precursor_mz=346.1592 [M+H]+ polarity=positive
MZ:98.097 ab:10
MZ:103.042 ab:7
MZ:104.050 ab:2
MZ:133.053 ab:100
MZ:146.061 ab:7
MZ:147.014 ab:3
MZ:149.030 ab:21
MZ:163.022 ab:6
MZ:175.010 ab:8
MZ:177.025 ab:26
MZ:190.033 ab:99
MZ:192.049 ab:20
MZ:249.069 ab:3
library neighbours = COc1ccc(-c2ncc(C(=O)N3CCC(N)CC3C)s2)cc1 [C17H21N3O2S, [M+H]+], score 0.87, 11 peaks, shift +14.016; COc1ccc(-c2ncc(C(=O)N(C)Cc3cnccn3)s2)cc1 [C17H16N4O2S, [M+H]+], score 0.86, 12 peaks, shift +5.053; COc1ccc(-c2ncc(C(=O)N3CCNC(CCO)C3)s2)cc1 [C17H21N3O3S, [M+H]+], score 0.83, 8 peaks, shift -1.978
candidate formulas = C16H17F2N7 (+1.7 ppm), C18H23N3O2S (+2.4 ppm), C19H24NO3P (+7.4 ppm); 58 CHNOPSFCl formulas within 10 ppm
formula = C18H23N3O2S
precursor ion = C18H24N3O2S+
fragments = 192.049 C10H10NOS+, 190.033 C10H8NOS+, 177.025 C9H7NOS+, 175.010 C9H5NOS+, 149.030 C8H7NS+, 147.014 C8H5NS+, 98.097 C6H12N+
name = 2-(4-methoxyphenyl)-N-methyl-N-(3-methylpiperidin-4-yl)-1,3-thiazole-5-carboxamide
smiles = COc1ccc(-c2ncc(C(=O)N(C)C3CCNCC3C)s2)cc1
instrument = Bruker timsTOF Pro 2
collision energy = 60 eV
ccs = 190.4
